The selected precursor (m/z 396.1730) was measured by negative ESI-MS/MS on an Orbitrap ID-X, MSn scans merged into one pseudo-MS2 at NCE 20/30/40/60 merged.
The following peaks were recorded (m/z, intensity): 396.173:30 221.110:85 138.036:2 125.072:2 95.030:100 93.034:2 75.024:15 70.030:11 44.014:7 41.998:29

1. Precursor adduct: [M-H]-
2. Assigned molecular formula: C22H24FN3O3
3. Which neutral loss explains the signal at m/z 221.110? C10H9NO2
4. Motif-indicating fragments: 41.998 = cyanate
5. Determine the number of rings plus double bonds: 12
6. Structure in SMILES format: O=C(NC1CCN(C(=O)C2NCCOc3ccccc32)CC1)c1ccc(F)cc1
